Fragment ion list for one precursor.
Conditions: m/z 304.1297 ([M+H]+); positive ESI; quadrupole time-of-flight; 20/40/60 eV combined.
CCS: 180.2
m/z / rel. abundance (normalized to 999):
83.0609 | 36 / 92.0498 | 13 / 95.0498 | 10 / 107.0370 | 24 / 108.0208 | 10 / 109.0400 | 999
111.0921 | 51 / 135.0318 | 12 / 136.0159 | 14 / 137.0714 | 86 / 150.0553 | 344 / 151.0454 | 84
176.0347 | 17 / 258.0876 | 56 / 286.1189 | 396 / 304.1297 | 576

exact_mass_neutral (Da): 303.1219. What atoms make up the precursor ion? C15H18N3O4+. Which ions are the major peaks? 286.1189 C15H16N3O3+, 258.0876 C13H12N3O3+, 150.0553 C8H8NO2+, 137.0714 C7H9N2O+, 111.0921 C6H11N2+, 109.0400 C5H5N2O+, 83.0609 C4H7N2+. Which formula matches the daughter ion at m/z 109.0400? C5H5N2O+. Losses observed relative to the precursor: H2O (water) to 286.1189. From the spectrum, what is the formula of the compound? C15H17N3O4. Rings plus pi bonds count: 9. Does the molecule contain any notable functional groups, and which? carboxylic acid; amide; methoxy; benzene ring; pyrazole. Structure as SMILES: OC(=O)c1ccc(NC(=O)c2cc(C)nn2CC)cc1OC.
